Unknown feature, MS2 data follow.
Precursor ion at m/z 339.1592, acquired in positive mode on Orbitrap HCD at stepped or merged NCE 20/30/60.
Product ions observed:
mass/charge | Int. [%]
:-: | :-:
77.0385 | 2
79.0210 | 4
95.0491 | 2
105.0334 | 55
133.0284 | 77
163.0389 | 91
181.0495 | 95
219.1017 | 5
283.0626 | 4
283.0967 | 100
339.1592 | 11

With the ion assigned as [M+H]+, the free molecule has mass 339.1592 - 1.0073 = 338.1519.
At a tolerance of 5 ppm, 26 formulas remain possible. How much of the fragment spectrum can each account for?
C21H22O4 +0.3 ppm, 98%
C19H24F2OS +1.0 ppm, 81%
C14H22N6O2S -1.7 ppm, 56%
C18H23FO5 -3.0 ppm, 75%
C15H23N4O3P +3.4 ppm, 53%
The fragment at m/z 133.0284 argues against C19H24F2OS, since only C21H22O4 gives a fit, namely C8H5O2+.
Assigned: C21H22O4; ppm error +0.3; rings + double bonds 11.
Fragment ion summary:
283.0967 C17H15O4+, loss of butene (C4H8)
219.1017 C13H15O3+, loss of C8H8O
163.0389 C9H7O3+, loss of C12H16O
133.0284 C8H5O2+, loss of C13H18O2
105.0334 C7H5O+, loss of C14H18O3; benzoyl
Structure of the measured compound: 4-Hydroxyderricin, C21H22O4, COc1ccc(C(=O)C=Cc2ccc(O)cc2)c(O)c1CC=C(C)C.
Natural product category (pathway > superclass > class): Shikimates and Phenylpropanoids / Flavonoids / Chalcones
Has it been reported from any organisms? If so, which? Angelica keiskei, Angelica archangelica
